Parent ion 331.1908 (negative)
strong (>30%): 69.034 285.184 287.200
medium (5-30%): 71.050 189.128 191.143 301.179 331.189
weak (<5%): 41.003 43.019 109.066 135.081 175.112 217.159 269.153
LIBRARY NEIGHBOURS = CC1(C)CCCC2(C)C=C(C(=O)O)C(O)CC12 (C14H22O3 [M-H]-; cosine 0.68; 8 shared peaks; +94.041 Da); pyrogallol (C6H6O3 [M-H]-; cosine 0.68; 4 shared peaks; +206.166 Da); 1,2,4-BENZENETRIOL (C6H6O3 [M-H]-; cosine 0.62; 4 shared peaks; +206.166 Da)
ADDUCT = [M-H]-
NEUTRAL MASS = 332.1988
FORMULA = C20H28O4
FRAGMENTS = 287.200 C19H27O2-; 285.184 C19H25O2-; 69.034 C4H5O-
SMILES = CC1CC(O)C2(C)C(C(=O)O)=CCCC2C1(C)CCc1ccoc1
NAME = 5-[2-(FURAN-3-YL)ETHYL]-8-HYDROXY-5,6,8A-TRIMETHYL-3,4,4A,6,7,8-HEXAHYDRONAPHTHALENE-1-CARBOXYLIC ACID
REPORTED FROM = Duranta erecta, Dodonaea viscosa
INSTRUMENT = Orbitrap ID-X
COLLISION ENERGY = 45% (normalized)
